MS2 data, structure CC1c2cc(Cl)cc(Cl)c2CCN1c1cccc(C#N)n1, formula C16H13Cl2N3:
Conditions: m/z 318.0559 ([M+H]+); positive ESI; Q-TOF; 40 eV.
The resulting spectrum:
132.056=100 [C7H6N3+]
129.070=66 [C10H9+]
164.039=54 [C10H9Cl+]
163.032=15 [C10H8Cl+]
128.063=13 [C10H8+]
103.030=11 [C6H3N2+]
254.048=11 [C14H9ClN3+]
158.977=10 [C7H5Cl2+]
144.056=9 [C8H6N3+]
219.080=9 [C14H9N3+]
199.008=8 [C10H9Cl2+]
127.055=7 [C10H7+]
Collision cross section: 175.6
